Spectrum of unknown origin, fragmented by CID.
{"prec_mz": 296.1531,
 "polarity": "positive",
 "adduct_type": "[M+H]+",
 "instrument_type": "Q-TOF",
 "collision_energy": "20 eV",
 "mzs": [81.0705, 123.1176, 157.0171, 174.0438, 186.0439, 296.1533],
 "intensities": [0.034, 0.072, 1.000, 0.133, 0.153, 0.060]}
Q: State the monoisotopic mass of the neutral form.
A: 295.1451
Q: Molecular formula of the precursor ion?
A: C15H23ClN3O+
Q: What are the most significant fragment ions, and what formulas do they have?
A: 186.0439 C7H9ClN3O+; 174.0438 C6H9ClN3O+; 157.0171 C6H6ClN2O+; 123.1176 C9H15+; 81.0705 C6H9+
Q: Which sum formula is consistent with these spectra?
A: C15H22ClN3O
Q: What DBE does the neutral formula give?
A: 6
Q: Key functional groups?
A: amide; pyrazole; aryl chloride
Q: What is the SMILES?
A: C1CCC12CN(C(=O)c1nn(C)c(C)c1Cl)C2C(C)C
